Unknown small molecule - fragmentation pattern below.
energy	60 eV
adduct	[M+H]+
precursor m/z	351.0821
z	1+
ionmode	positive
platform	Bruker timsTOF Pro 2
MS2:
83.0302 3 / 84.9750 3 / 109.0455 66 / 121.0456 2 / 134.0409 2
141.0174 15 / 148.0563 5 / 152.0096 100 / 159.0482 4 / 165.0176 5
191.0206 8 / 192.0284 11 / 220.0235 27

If [M+H]+ is correct, the neutral compound is 351.0821 - 1.0073 = 350.0748 Da.
Mass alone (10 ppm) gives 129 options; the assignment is C16H15FN2O4S, error +3.3 ppm, RDBE 10.
Taking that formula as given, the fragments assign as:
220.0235 C11H7FNOS+, loss of C5H9NO3
192.0284 C10H7FNS+, loss of C6H9NO4
191.0206 C10H6FNS+, loss of C6H10NO4
109.0455 C7H6F+, loss of C9H10N2O4S; fluorobenzyl
Verdict: O=C(O)C1CN(C(=O)c2csc(Cc3ccccc3F)n2)CCO1 (formula C16H15FN2O4S).
